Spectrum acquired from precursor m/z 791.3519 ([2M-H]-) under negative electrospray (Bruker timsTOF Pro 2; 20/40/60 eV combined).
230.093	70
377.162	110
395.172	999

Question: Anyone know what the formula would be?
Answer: C21H24N4O4
Question: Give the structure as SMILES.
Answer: Cc1nc2c(c(C)c1CCC(=O)Nc1cccc(CCC(=O)O)c1)c(=O)[nH]n2C
